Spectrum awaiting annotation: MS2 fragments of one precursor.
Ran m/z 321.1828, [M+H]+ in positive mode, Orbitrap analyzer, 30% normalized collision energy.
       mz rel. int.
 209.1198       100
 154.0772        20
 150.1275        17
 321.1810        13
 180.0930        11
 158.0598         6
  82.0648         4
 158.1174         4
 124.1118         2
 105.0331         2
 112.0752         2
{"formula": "C15H21FN6O", "smiles": "Cc1ncnc(N2CCN(Cc3nc(C(C)C)no3)CC2)c1F"}
